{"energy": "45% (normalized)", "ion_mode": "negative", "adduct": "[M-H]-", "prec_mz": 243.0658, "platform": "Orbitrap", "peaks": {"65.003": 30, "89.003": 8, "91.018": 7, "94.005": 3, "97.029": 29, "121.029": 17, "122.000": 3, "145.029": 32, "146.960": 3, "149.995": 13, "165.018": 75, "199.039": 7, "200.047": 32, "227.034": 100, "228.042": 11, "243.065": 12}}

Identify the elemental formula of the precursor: C14H11O4-
Best-fit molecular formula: C14H12O4
Biosynthetic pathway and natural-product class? Polyketides; Phloroglucinols
functional_groups: ketone, phenol, methoxy, benzene ring
Structure, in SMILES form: COc1cc(O)c(C(=O)c2ccccc2)c(O)c1
Identify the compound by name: Cotoin
